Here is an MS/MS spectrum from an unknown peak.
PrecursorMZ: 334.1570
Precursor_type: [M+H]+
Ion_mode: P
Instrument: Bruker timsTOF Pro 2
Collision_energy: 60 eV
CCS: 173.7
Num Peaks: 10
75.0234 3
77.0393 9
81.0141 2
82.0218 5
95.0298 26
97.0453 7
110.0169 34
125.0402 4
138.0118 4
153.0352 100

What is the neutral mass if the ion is [M+H]+? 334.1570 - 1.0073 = 333.1497 Da.
Mass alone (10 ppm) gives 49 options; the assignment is C17H20FN3O3, error +2.6 ppm, RDBE 9.
Diagnostic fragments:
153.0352 C8H6FO2+, loss of C9H15N3O
125.0402 C7H6FO+, loss of C10H15N3O2
97.0453 C6H6F+, loss of C11H15N3O3
95.0298 C6H4F+, loss of C11H17N3O3
82.0218 C5H3F+, loss of C12H18N3O3
Fragment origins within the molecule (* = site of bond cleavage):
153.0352 *C(=O)c1ccc(OC)cc1F
125.0402 *c1ccc(OC)cc1F
97.0453 *c1ccc(*)c(F)c1
95.0298 *c1ccc(*)c(F)c1
ID: COc1ccc(C(=O)NC2CCC(Cc3nnc(C)o3)C2)c(F)c1  FORMULA: C17H20FN3O3
